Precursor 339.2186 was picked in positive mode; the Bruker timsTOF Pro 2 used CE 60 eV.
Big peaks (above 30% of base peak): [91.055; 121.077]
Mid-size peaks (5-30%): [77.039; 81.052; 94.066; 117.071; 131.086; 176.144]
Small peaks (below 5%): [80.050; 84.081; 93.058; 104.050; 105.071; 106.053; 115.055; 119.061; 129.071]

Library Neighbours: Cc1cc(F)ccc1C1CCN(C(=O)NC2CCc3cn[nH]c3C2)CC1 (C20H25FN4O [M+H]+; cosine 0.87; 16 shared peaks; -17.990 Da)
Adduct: [M+H]+
Neutral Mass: 338.2107
Formula: C20H26N4O
Rdbe: 10
Smiles: O=C(NC1CCc2cn[nH]c2C1)N1CCC(Cc2ccccc2)CC1
